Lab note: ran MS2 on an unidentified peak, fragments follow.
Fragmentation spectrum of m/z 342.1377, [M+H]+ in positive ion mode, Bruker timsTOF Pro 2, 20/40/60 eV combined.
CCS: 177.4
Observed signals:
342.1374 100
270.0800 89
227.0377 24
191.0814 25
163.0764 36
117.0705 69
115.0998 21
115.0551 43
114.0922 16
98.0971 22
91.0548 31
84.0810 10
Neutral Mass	341.1297
Precursor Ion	C16H24NO5S+
Fragments	270.0800 C12H16NO4S+; 227.0377 C10H11O4S+; 163.0764 C10H11O2+; 117.0705 C9H9+; 115.0998 C6H13NO+; 115.0551 C9H7+; 114.0922 C6H12NO+; 98.0971 C6H12N+
Formula	C16H23NO5S
Rdbe	6
Groups	carboxylic acid, sulfonamide, benzene ring, morpholine
Smiles	CC1OCCN(S(=O)(=O)c2ccc(C(C)(C)C(=O)O)cc2)C1C
